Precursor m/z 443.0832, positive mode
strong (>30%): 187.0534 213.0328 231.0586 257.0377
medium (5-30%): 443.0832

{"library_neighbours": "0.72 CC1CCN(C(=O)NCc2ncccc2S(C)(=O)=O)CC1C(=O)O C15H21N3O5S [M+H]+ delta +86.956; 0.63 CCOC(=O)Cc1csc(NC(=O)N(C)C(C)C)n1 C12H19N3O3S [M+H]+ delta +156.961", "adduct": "[M+H]+", "neutral_mass": "442.0769", "candidate_formulas": "C15H19ClN8O2S2 (-0.4 ppm), C15H10F4N8O4 (-0.4 ppm), C16H14F3N6O4P (-1.6 ppm), C20H18N4O4S2 (-2.3 ppm), C20H15FN4O5S (+2.7 ppm); 173 CHNOPSFCl formulas within 5 ppm", "formula": "C20H18N4O4S2", "groups": "ester, amide, methoxy, benzene ring, pyridine, thiophene, thiazole", "smiles": "CCOC(=O)Cc1csc(NC(=O)c2sc3nc4ccc(OC)cc4cc3c2N)n1", "instrument": "Orbitrap ID-X", "collision_energy": "20% (normalized)"}
